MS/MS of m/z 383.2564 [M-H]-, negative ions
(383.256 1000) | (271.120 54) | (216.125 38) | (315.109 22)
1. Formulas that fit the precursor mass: C21H32N6O (-0.2 ppm), C23H35F3O (-0.8 ppm), C18H33FN6O2 (-3.2 ppm); 14 CHNOPSFCl formulas within 5 ppm
2. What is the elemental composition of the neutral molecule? C21H32N6O
3. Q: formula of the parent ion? C21H31N6O-
4. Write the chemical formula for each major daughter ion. 216.125 C11H14N5-
5. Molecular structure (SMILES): c1(NC(CNC(=O)C2CCCN(CC(C)C)C2)C2CC2)ncnn2cccc12
6. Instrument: Orbitrap ID-X
7. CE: 20% (normalized)
